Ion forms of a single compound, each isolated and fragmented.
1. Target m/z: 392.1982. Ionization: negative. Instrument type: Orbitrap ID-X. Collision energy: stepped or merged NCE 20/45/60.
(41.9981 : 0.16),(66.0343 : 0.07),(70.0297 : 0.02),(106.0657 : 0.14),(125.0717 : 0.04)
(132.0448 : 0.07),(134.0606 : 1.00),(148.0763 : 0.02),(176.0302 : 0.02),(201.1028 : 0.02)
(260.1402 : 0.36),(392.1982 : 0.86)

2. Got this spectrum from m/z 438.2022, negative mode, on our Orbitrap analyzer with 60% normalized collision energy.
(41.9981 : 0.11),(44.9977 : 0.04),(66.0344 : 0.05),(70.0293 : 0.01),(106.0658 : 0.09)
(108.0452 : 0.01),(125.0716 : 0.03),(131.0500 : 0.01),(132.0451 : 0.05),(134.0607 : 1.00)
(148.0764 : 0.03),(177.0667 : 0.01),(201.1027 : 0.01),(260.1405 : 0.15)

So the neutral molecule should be 393.2055 from 392.1982 as [M-H]-, 393.2040 from 438.2022 as [M+HCOO]-.
State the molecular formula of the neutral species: C23H27N3O3. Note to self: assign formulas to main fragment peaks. from the [M-H]- precursor, 260.1402 C14H18N3O2-, 134.0606 C8H8NO-, 106.0657 C7H8N-, 66.0343 C4H4N-, 41.9981 CNO-. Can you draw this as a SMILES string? O=C(NC1CCN(C(=O)CCc2ccccc2)CC1)c1cc(C2CC2)[nH]c(=O)c1.
